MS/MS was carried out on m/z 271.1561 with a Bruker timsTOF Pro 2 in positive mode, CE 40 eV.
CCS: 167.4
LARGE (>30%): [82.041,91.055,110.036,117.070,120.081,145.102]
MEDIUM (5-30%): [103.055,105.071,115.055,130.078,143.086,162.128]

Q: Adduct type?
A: [M+H]+
Q: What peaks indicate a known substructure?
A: 91.055 = benzyl/tropylium
Q: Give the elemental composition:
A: C15H18N4O
Q: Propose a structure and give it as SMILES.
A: CC1CC(c2ccccc2)CN1C(=O)Cc1nc[nH]n1
